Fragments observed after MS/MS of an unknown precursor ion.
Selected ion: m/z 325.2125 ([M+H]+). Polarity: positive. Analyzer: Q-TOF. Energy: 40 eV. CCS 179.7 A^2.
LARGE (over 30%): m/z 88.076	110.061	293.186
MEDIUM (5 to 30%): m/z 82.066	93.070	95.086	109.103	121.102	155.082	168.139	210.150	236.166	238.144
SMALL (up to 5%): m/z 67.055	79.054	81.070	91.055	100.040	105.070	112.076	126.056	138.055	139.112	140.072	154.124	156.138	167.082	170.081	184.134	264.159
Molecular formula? C17H28N2O4. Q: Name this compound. 1-(2-methoxyethyl)-4-{1-methyl-8-oxa-2-azaspiro[4.5]decane-2-carbonyl}pyrrolidin-2-one. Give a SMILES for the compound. COCCN1CC(C(=O)N2CCC3(CCOCC3)C2C)CC1=O.
